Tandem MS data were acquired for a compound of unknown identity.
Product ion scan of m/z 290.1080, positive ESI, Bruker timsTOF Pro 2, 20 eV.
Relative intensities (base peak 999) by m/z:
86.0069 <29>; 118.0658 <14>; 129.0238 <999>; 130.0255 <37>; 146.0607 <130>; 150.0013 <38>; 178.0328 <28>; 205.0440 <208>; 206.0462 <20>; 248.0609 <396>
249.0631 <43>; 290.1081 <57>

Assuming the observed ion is [M+H]+, M is 290.1080 - 1.0073 = 289.1007 Da.
34 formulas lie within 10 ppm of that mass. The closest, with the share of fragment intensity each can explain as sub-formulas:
C10H16FN5O2S -0.5 ppm, 97%
C8H10F3N9 -1.4 ppm, 95%
C7H14F3N5O4 +3.2 ppm, 95%
C13H15N5OS +3.4 ppm, 97%
C8H15F4N5S +7.9 ppm, 95%
Tied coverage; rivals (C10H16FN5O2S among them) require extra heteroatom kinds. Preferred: C13H15N5OS, +3.4 ppm, RDBE 9.
Explained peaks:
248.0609 C10H10N5OS+, loss of propene (C3H6)
146.0607 C9H8NO+, loss of C4H8N4S
129.0238 C3H5N4S+, loss of C10H11NO
Which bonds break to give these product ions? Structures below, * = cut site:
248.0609 *n1nnnc1SCCOc1cccc(C#N)c1
146.0607 *CCOc1cccc(C#N)c1
Hit: 3-(2-{[1-(propan-2-yl)-1H-1,2,3,4-tetrazol-5-yl]sulfanyl}ethoxy)benzonitrile, C13H15N5OS, CC(C)n1nnnc1SCCOc1cccc(C#N)c1
